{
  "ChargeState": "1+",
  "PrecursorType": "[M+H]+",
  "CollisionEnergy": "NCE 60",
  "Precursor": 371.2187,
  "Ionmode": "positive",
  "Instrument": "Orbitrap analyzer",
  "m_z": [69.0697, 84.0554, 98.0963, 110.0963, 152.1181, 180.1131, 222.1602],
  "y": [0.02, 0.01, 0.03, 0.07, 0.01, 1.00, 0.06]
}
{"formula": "C19H26N6O2", "smiles": "Cc1cn2nc(OCC3CCN(Cc4nc(C(C)C)no4)CC3)ccc2n1"}
